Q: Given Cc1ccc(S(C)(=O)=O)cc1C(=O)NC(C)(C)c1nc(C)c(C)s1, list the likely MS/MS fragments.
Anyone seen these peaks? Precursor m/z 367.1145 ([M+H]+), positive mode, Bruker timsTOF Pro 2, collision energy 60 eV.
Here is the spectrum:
154.069/1000  126.038/42  114.038/131  107.050/27  87.027/298  85.012/29
